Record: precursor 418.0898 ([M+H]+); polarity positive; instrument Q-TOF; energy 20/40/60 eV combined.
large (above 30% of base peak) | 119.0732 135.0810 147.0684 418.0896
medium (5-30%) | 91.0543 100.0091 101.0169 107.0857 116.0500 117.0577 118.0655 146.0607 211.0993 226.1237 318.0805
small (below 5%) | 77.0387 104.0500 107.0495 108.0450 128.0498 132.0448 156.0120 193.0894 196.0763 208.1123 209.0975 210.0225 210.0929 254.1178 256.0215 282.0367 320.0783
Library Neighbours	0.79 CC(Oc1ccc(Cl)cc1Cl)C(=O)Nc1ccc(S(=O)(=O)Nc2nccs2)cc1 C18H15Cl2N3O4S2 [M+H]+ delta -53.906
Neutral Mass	417.0817
Formula	C19H19N3O4S2
Fragments	318.0805 C16H16NO4S+, 147.0684 C9H9NO+, 135.0810 C9H11O+, 119.0732 C8H9N+, 91.0543 C7H7+
Groups	amide; sulfonamide; benzene ring; thiazole
Smiles	Cc1cccc(OC(C)C(=O)Nc2ccc(S(=O)(=O)Nc3nccs3)cc2)c1
